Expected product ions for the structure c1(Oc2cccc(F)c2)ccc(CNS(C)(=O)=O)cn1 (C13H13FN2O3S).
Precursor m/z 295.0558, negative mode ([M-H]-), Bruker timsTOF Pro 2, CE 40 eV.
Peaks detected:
30-100%: 111.025 [C6H4FO-] 78.986 [CH3O2S-] | 5-30%: 63.963 [O2S-] | 0-5%: 160.056 [C10H7FN-]
Collision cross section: 173.1
